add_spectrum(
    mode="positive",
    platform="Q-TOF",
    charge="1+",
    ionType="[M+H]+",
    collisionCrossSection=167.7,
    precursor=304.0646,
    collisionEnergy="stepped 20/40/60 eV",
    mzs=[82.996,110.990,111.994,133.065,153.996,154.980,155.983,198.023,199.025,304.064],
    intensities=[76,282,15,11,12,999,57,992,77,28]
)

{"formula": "C15H13NO4S", "smiles": "C1CN(C(=O)c2ccc(C(=O)O)s2)Cc2ccccc2O1"}
